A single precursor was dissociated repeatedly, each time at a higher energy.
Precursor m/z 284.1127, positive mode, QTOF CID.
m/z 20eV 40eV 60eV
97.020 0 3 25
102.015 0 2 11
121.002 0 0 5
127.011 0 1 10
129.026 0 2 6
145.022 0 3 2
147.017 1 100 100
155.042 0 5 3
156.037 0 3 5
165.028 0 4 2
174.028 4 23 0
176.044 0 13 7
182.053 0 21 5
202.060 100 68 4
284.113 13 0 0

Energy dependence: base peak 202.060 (C8H7F3N3+) at low CE -> 147.017 (C5H2F3N2+) at high CE.
{"adduct": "[M+H]+", "formula": "C12H12F3N5", "smiles": "Cc1cnn(C2CN(c3nccc(C(F)(F)F)n3)C2)c1"}
